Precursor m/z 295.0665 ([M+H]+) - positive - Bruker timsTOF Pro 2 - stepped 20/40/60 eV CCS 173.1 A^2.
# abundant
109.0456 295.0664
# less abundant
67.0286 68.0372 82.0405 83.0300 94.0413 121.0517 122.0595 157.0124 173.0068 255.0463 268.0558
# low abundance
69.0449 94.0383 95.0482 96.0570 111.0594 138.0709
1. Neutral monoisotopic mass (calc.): 294.0587
2. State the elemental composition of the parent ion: C12H12FN4O2S+
3. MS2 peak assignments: 268.0558 C11H11FN3O2S+, 255.0463 C10H10FN3O2S+, 173.0068 C7H6FO2S+, 157.0124 C7H6FOS+, 109.0456 C7H6F+, 82.0405 C3H4N3+, 68.0372 C3H4N2+, 67.0286 C3H3N2+
4. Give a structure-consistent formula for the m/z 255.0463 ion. C10H10FN3O2S+
5. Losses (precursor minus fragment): CHN (hydrogen cyanide) to 268.0558
6. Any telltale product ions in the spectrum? 109.0456 = fluorobenzyl
7. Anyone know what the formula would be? C12H11FN4O2S
8. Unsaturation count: 9
9. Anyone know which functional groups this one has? aniline nitrogen; nitrile; sulfonamide; benzene ring; pyrazole; aryl fluoride
10. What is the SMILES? Fc1cc(C)cc(S(=O)(=O)Nc2cnn(CC#N)c2)c1
